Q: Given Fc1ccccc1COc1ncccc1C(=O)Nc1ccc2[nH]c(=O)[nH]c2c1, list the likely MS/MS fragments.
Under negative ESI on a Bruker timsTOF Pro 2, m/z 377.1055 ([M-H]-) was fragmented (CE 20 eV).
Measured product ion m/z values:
S (above 30% of base peak): [148.052; 228.047; 268.061; 377.106]
M (5-30%): [174.031]
W (below 5%): [147.044; 251.057]
